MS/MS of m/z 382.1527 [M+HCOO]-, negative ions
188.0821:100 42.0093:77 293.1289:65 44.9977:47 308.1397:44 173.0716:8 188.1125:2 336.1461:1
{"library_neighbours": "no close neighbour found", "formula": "C18H19N5O2", "smiles": "c1(-n2cnnn2)c(C(=O)NCCc2ccc(O)cc2)ccc(C)c1C", "name": "EiM08-39695", "instrument": "Orbitrap ID-X", "collision_energy": "NCE 15%"}
